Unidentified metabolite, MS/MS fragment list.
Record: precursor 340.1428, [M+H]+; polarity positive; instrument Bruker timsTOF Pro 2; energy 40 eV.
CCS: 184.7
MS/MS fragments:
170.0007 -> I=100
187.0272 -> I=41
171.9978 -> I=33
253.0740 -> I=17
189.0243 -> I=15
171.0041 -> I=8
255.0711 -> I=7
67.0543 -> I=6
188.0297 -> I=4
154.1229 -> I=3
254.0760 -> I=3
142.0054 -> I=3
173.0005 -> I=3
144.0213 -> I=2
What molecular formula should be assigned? C16H22ClN3O3
Give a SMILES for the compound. COc1ncc(C(=O)NC2CCCC2N2CCC(O)C2)cc1Cl
